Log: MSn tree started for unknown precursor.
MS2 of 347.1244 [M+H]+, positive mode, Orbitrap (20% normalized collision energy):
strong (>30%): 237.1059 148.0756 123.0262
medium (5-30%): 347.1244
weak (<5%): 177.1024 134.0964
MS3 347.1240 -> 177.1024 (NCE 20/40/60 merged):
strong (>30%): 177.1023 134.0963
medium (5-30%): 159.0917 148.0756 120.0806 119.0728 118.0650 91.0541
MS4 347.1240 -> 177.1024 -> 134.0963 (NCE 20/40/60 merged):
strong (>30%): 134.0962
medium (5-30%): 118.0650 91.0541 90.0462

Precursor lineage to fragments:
C18H23N2OS2+ -(C8H10S2)-> C10H13N2O+ -(CHNO)-> C9H12N+
FORMULA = C18H22N2OS2
SMILES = CN(C)c1cccc(C(=O)N2CCSC(c3cccs3)CC2)c1
